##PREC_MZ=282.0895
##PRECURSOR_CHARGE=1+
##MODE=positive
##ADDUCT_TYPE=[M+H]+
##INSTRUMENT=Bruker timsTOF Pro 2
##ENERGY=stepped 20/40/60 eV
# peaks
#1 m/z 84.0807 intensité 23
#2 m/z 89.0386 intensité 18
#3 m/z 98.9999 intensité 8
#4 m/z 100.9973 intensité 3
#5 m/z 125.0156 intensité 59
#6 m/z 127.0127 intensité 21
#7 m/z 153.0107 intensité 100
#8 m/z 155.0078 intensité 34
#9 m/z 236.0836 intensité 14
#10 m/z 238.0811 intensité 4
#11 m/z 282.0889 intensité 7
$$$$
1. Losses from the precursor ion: CH2O2 (formic acid (or H2O + CO)) to 236.0836
2. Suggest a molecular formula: C14H16ClNO3
3. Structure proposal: Cc1ccc(C(=O)N2CCCC2(C)C(=O)O)cc1Cl
